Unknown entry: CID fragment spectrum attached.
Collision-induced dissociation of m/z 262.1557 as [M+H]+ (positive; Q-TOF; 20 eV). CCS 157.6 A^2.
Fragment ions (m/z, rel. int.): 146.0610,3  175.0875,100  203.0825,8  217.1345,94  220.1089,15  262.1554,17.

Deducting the [M+H]+ adduct from the precursor gives 262.1557 - 1.0073 = 261.1484 Da.
Against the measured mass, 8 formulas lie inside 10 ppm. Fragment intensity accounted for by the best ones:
C7H19N9S 0.0 ppm, 11%
C11H20FN3O3 -1.7 ppm, 0%
C14H19N3O2 +2.7 ppm, 100%
C9H20ClN7 +5.9 ppm, 57%
C7H16FN9O +8.6 ppm, 47%
m/z 217.1345 fits C14H19N3O2 (as C13H17N2O+) and rules out C9H20ClN7.
The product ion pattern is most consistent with C14H19N3O2 (mass error +2.7 ppm, RDBE 7).
Fragment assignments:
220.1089 C11H14N3O2+, loss of propene (C3H6)
217.1345 C13H17N2O+, loss of formamide (or NH3 + CO) (CH3NO)
203.0825 C11H11N2O2+, loss of C3H9N
175.0875 C10H11N2O+, loss of C4H9NO
146.0610 C9H8NO+, loss of C5H12N2O
The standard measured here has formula C14H19N3O2 and structure c1(OCCN(CC(N)=O)C(C)C)ccccc1C#N.
